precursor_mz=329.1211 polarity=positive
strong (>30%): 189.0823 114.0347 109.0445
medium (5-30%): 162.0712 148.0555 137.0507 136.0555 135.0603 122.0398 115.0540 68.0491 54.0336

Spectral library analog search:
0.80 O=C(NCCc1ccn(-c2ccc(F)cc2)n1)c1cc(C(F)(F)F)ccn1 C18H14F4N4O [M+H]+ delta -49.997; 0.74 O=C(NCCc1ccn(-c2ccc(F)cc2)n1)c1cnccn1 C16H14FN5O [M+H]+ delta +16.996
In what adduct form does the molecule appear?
[M+H]+
Neutral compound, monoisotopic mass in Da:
328.1136
Anyone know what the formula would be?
C17H14F2N4O
Give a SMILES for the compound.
O=C(NCCc1ccn(-c2ccc(F)cc2)n1)c1ccc(F)cn1
Which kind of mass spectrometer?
Orbitrap ID-X
Collision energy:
60% (normalized)
